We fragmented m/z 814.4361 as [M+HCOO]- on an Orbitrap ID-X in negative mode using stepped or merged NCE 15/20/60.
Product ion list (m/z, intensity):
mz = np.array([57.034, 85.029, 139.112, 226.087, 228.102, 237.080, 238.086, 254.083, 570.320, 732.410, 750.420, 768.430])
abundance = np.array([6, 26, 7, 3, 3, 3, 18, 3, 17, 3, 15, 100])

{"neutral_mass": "769.4401", "precursor_ion": "C44H64NO13-", "fragments": "768.430 C43H62NO11-, 570.320 C36H44NO5-, 85.029 C4H5O2-", "neutral_losses": "CH2O2 (formic acid from the adduct) to 768.430", "formula": "C43H63NO11", "rdbe": "13", "class": "Macrolides and analogues / Milbemycins", "groups": "lactone; alcohol; methoxy", "smiles": "ON=C1C(C)=CC2C(=O)OC3CC(CC=C(C)C(OC4CC(OC)C(O)C(C)O4)C(C)C=CC=C4COC1C42O)OC1(CCC(C)C(C2CCCCC2)O1)C3", "name": "selamectin"}
